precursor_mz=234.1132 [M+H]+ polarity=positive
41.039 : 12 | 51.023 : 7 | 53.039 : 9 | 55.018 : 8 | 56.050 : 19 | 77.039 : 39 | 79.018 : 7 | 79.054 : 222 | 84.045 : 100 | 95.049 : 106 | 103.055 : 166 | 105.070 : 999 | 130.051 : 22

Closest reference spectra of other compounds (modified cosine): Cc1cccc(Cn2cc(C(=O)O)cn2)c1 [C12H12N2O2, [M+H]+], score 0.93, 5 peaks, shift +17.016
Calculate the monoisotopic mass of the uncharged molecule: 233.1052
What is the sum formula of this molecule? C13H15NO3
Assign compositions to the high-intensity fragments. 105.070 C8H9+, 103.055 C8H7+, 95.049 C6H7O+, 84.045 C4H6NO+, 79.054 C6H7+, 77.039 C6H5+
Diagnostic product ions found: 77.039 = phenyl
Please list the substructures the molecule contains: carboxylic acid, lactam, benzene ring
What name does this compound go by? 5-oxo-1-(1-phenylethyl)pyrrolidine-3-carboxylic acid
Any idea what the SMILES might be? CC(c1ccccc1)N1CC(C(=O)O)CC1=O
MS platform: Orbitrap ID-X
CE: 60% (normalized)
